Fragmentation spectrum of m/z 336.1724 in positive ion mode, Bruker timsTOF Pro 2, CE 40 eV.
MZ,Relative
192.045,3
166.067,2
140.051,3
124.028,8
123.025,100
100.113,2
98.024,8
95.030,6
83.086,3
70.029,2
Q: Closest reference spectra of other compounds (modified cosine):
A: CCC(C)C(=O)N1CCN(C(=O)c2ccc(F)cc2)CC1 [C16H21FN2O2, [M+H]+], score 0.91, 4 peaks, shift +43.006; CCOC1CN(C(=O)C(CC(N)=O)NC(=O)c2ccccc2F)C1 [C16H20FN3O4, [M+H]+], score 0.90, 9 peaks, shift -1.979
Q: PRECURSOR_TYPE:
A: [M+H]+
Q: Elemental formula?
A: C17H22FN3O3
Q: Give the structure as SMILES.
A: c1(F)ccccc1C(=O)NC(CC(N)=O)C(=O)NC1CCCCC1
